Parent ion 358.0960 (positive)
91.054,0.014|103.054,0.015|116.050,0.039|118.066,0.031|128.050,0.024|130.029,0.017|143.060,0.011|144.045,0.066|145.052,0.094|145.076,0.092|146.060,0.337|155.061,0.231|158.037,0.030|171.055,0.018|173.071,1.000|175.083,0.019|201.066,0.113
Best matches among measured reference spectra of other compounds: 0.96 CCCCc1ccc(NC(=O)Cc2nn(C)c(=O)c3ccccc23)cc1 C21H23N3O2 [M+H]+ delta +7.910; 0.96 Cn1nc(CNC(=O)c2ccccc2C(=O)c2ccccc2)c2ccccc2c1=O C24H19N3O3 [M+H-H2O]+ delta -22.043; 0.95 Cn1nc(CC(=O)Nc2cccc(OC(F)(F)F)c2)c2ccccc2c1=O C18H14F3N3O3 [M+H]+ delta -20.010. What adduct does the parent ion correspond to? [M+H]+. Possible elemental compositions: C18H16ClN3O3 (+2.0 ppm), C16H20FNO3S2 (+5.2 ppm), C16H15F4N3S (-10.0 ppm); 102 CHNOPSFCl formulas within 10 ppm. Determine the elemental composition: C18H16ClN3O3. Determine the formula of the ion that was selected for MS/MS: C18H17ClN3O3+. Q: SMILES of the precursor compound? COc1ccc(NC(=O)Cc2nn(C)c(=O)c3ccccc23)cc1Cl. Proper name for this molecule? N-(3-chloro-4-methoxyphenyl)-2-(3-methyl-4-oxo-3,4-dihydrophthalazin-1-yl)acetamide. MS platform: Bruker timsTOF Pro 2. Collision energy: 40 eV. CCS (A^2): 184.7.
